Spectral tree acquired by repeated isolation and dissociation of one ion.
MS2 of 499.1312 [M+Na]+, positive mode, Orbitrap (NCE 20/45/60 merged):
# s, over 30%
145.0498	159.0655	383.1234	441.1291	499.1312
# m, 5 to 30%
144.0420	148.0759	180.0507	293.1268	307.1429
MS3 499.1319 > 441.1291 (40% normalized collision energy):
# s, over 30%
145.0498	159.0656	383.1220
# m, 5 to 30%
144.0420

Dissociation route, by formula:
C22H24N2NaO10+ -(H3NaO2)-> C22H21N2O8+
Suggest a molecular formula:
C22H24N2O10
Assign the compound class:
Organic acids and derivatives > Carboxylic acids and derivatives > Tetracarboxylic acids and derivatives
What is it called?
BAPTA
Please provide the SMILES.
O=C(O)CN(CC(=O)O)c1ccccc1OCCOc1ccccc1N(CC(=O)O)CC(=O)O
